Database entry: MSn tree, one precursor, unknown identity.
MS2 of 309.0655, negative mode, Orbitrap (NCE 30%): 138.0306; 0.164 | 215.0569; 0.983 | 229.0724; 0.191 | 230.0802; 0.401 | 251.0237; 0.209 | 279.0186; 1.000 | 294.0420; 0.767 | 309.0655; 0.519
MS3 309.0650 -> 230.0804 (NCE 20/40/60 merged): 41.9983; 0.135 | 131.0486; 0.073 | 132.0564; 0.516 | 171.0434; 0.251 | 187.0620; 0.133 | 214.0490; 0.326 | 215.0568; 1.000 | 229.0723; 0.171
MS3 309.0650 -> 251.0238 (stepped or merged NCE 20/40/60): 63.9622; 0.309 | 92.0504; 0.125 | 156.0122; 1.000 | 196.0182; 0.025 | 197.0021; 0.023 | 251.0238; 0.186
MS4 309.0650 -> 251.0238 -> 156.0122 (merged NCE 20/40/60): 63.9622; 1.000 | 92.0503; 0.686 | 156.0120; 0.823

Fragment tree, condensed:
C12H13N4O4S- -(C3H6O)-> C9H7N4O3S- -(C3HN3O)-> C6H6NO2S-
Adduct	[M-H]-
Formula	C12H14N4O4S
Class	Benzene and substituted derivatives / Benzenesulfonamides
Name	Sulfadoxine
Smiles	COc1ncnc(NS(=O)(=O)c2ccc(N)cc2)c1OC
